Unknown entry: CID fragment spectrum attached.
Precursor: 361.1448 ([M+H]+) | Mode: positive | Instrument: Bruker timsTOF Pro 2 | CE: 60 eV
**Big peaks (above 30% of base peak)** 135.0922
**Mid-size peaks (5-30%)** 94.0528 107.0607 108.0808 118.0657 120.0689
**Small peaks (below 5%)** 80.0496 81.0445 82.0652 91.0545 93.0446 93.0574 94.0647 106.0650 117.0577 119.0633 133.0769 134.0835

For [M+H]+ the neutral molecule weighs 361.1448 - 1.0073 = 360.1375.
90 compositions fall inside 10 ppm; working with C16H20N6O2S (+1.9 ppm; RDBE 10).
Key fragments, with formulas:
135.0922 C8H11N2+, loss of C8H10N4O2S
120.0689 C7H8N2+, loss of C9H13N4O2S
118.0657 C8H8N+, loss of C8H13N5O2S
107.0607 C6H7N2+, loss of C10H14N4O2S
94.0528 C5H6N2+, loss of C11H15N4O2S
Substructure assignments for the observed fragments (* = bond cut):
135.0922 *Cc1cn2c(n1)CCCC2
120.0689 *c1cn2c(n1)CCCC2
These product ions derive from c12cc(S(=O)(=O)NCc3cn4c(n3)CCCC4)cnc1n(C)nc2C, molecular formula C16H20N6O2S.
